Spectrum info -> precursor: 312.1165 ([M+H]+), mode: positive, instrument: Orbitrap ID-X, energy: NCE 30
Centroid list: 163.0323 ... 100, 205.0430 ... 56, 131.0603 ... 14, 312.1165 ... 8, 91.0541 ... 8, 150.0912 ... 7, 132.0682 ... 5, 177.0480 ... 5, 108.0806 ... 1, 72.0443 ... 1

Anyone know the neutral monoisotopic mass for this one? 311.1092. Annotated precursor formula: C17H18N3OS+. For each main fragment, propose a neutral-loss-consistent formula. 205.0430 C10H9N2OS+; 163.0323 C8H7N2S+; 150.0912 C9H12NO+; 131.0603 C8H7N2+; 91.0541 C7H7+. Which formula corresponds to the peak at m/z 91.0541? C7H7+. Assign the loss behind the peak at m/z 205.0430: C7H9N. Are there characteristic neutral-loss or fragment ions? 91.0541 = benzyl/tropylium. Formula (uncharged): C17H17N3OS. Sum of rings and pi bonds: 11. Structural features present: amide, thioether, benzene ring, imidazole. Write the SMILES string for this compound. O=C(CSCc1nc2ccccc2[nH]1)NCc1ccccc1.
